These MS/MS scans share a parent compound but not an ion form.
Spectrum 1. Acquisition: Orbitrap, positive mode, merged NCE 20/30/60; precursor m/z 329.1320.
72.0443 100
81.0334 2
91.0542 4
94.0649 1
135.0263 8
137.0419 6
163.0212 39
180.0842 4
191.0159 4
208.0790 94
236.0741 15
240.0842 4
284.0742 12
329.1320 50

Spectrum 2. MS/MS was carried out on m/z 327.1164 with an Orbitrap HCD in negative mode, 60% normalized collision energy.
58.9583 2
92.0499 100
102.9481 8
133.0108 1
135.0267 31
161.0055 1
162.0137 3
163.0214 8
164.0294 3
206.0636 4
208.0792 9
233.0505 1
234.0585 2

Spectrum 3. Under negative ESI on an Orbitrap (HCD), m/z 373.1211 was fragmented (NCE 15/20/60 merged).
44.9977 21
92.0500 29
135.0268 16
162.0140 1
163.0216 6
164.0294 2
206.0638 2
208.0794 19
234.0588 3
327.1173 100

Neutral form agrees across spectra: 328.1247 from 329.1320 as [M+H]+, 328.1237 from 327.1164 as [M-H]-, 328.1229 from 373.1211 as [M+HCOO]-.
FORMULA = C18H20N2O2S
FRAGMENTS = from the [M+HCOO]- precursor, 327.1173 C18H19N2O2S-, 208.0794 C11H14NOS-, 163.0216 C9H7OS-, 135.0268 C8H7S-, 92.0500 C6H6N-
SMILES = c12sc(C(=O)N(C)C)cc1CC(C(=O)Nc1ccccc1)CC2
NAME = N2,N2-DIMETHYL-N5-PHENYL-4,5,6,7-TETRAHYDRO-1-BENZOTHIOPHENE-2,5-DICARBOXAMIDE
